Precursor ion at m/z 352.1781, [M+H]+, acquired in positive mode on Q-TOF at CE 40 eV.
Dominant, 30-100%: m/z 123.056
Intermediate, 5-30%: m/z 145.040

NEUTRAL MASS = 351.1695
FORMULA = C19H21N5O2
GROUPS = amide; benzene ring; piperidine; pyrazole
SMILES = Cc1cc(C(=O)N2CCC(c3nc(-c4ccccc4)no3)CC2)n(C)n1
